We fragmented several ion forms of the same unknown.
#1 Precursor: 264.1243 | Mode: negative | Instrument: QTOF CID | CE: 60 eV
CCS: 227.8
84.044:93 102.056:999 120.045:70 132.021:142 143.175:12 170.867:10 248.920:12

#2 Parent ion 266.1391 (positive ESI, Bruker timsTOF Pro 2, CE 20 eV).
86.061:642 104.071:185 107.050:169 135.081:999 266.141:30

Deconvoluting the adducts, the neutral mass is 265.1316 from 264.1243 as [M-H]-; 265.1318 from 266.1391 as [M+H]+.
Candidate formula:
C14H19NO4
Q: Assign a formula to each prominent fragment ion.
from the [M+H]+ precursor, 135.081 C9H11O+; 107.050 C7H7O+; 104.071 C4H10NO2+; 86.061 C4H8NO+
Suggested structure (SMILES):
CCOc1ccc(CC(=O)NCCCC(=O)O)cc1
Common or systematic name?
4-[2-(4-ethoxyphenyl)acetamido]butanoic acid
